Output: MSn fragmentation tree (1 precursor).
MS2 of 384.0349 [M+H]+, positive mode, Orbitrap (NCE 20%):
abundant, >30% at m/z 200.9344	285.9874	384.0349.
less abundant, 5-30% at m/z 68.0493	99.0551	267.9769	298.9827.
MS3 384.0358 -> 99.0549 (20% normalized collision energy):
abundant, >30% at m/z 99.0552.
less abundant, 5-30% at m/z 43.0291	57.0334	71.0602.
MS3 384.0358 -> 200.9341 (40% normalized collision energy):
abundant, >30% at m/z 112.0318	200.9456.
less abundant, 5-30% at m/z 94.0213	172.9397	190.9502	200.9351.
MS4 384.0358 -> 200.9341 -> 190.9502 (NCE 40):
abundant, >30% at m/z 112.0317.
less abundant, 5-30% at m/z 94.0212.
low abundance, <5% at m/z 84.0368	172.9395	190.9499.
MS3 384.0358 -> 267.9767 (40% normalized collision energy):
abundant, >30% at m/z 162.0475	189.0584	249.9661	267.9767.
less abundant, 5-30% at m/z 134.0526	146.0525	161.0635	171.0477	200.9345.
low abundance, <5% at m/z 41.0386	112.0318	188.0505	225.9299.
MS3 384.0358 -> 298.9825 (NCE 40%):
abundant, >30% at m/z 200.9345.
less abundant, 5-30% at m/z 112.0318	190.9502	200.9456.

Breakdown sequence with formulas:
C15H16BrFN3O3+ -(C11H9BrFNO2)-> C4H7N2O+
C15H16BrFN3O3+ -(C8H13N3O2)-> C7H3BrFO+
C15H16BrFN3O3+ -(C4H8N2O2)-> C11H8BrFNO+
{"formula": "C15H15BrFN3O3", "smiles": "c1c(F)cc(Br)cc1C(=O)N1CC(O)CC1c1nnc(CC)o1"}
